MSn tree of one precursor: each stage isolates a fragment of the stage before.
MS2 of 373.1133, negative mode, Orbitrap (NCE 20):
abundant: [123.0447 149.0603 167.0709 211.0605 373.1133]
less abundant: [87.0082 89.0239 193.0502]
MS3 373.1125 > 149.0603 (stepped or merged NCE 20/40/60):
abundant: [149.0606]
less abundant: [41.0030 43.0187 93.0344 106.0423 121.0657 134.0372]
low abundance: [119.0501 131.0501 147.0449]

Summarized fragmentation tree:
C16H21O10- -(C7H12O8)-> C9H9O2-
Q: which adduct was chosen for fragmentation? [M-H]-
Elemental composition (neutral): C16H22O10
Identify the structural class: Prenol lipids / Terpene glycosides
SMILES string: O=C(O)C1=COC(OC2OC(CO)C(O)C(O)C2O)C2C(CO)=CCC12
What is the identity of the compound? Geniposidic acid
